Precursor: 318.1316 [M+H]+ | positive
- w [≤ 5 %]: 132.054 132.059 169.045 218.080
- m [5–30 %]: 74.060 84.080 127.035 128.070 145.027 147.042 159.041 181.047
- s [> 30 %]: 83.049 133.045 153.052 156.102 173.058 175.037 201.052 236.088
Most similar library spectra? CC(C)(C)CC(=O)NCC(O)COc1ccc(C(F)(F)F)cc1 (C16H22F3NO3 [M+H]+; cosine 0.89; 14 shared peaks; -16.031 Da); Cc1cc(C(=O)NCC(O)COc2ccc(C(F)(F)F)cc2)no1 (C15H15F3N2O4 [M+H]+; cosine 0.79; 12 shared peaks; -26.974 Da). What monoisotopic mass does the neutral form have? 317.1239. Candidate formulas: C15H18F3NO3 (+1.4 ppm), C13H15N7O3 (+2.2 ppm), C10H21F2N3O4S (+7.1 ppm), C13H18ClF2N5 (+7.7 ppm), C15H24ClNO2S (+8.5 ppm); 47 CHNOPSFCl formulas within 10 ppm. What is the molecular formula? C15H18F3NO3. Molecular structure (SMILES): O=C(NCC(O)COc1ccc(C(F)(F)F)cc1)C1CCC1. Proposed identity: N-{2-hydroxy-3-[4-(trifluoromethyl)phenoxy]propyl}cyclobutanecarboxamide. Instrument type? Bruker timsTOF Pro 2. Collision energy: 40 eV. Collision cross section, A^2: 176.4.
